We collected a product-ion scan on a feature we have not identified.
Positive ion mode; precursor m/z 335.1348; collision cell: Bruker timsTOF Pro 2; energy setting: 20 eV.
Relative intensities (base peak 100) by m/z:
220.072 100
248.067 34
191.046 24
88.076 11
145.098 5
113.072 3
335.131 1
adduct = [M+H]+
formula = C15H18N4O5
smiles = COCCN1CN(C(=O)Nc2cc(-c3ccoc3C)on2)CC1=O
